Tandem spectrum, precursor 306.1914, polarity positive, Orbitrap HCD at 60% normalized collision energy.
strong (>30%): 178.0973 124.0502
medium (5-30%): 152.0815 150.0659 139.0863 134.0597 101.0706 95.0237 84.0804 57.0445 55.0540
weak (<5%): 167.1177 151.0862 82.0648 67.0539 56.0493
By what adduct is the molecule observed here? [M+H]+. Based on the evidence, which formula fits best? C15H23N5O2. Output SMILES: CCOc1cc(N2CCC(N3CCCNC3=O)CC2)ncn1.
